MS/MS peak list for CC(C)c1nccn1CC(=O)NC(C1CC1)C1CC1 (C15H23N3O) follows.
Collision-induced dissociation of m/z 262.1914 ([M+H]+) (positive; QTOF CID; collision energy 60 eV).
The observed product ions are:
67.0540 6
69.0446 28
77.0387 8
79.0541 5
81.0447 21
82.0521 4
83.0602 3
91.0545 5
95.0607 87
96.0686 86
107.0609 13
108.0693 5
109.0398 4
109.0766 74
111.0922 100
123.0916 18
126.0670 5
151.0868 4
152.0826 20
168.1131 11
CCS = 167.1
